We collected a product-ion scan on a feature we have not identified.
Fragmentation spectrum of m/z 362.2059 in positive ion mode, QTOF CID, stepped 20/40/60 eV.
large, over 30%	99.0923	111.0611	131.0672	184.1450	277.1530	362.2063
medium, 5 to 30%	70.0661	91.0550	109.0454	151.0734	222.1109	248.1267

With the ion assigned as [M+H]+, the free molecule has mass 362.2059 - 1.0073 = 361.1986.
formula_candidates=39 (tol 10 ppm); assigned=C17H26F3N3O2; error=+2.5 ppm; rdbe=5
Subformula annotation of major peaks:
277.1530 C13H20F3N2O+, loss of C4H7NO
248.1267 C12H17F3NO+, loss of C5H10N2O
222.1109 C10H15F3NO+, loss of C7H12N2O
184.1450 C9H18N3O+, loss of C8H9F3O
151.0734 C7H10F3+, loss of C10H17N3O2
131.0672 C7H9F2+, loss of C10H18FN3O2
99.0923 C5H11N2+, loss of C12H16F3NO2
Substructures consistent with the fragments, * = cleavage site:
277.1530 *CN1CCN(C(=O)C2CCCC(C(F)(F)F)C2)CC1
248.1267 *CCN(CC*)C(=O)C1CCCC(C(F)(F)F)C1
184.1450 *N1CCN(CC(=O)NCC=C)CC1
151.0734 *C1CCCC(C(F)(F)F)C1
Pretty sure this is N-(prop-2-en-1-yl)-2-{4-[3-(trifluoromethyl)cyclohexanecarbonyl]piperazin-1-yl}acetamide, C17H26F3N3O2, SMILES C=CCNC(=O)CN1CCN(C(=O)C2CCCC(C(F)(F)F)C2)CC1.
